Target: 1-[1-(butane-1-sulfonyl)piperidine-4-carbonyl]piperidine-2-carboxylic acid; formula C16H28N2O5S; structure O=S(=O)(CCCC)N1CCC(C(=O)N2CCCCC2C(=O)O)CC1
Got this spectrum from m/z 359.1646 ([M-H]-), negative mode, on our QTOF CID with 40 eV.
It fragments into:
strong (>30%): 121.032 128.071 136.044
medium (5-30%): 79.980 162.059 204.107
weak (<5%): 109.049 148.044
Collision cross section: 206.1
